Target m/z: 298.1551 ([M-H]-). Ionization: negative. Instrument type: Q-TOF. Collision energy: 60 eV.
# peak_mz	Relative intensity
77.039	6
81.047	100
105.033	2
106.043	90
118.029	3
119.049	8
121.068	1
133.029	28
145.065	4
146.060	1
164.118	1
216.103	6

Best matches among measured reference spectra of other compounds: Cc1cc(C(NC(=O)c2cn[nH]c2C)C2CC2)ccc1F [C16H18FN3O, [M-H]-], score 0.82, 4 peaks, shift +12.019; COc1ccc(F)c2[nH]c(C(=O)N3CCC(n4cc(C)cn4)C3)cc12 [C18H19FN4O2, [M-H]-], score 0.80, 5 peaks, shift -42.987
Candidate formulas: C14H25ClF3N (-1.3 ppm), C17H21N3O2 (-3.3 ppm), C12H24F3N3S (-6.4 ppm), C11H27Cl2N5 (-6.6 ppm), C15H26NO3P (-8.9 ppm); 21 CHNOPSFCl formulas within 10 ppm
Empirical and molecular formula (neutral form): C17H21N3O2
Top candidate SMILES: Cc1cnn(C2CCCN(C(=O)Cc3cccc(O)c3)C2)c1
